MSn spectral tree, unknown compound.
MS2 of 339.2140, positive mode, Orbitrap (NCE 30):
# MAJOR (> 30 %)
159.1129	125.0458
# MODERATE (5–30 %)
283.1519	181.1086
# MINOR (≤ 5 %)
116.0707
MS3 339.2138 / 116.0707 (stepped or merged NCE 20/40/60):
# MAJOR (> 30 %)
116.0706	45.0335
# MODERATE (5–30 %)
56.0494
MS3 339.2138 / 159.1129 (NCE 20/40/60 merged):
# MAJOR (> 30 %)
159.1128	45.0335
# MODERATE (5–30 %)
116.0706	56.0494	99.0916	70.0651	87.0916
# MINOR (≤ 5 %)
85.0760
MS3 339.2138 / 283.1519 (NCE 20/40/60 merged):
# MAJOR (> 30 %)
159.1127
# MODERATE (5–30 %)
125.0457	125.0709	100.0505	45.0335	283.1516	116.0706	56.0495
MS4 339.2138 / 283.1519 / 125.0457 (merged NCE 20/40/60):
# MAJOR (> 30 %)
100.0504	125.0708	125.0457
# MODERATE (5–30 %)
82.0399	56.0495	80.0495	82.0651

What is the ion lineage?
C15H27N6O3+, minus C10H17N5O gives C5H10NO2+
C15H27N6O3+, minus C8H12N4O gives C7H15N2O2+
C15H27N6O3+, minus C4H8 gives C11H19N6O3+, minus C7H14N2O2 gives C4H5N4O+
- Precursor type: [M+H]+
- Anyone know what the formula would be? C15H26N6O3
- Structure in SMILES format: COCC(=O)N1CCN(C(=O)NCc2ncnn2C(C)(C)C)CC1
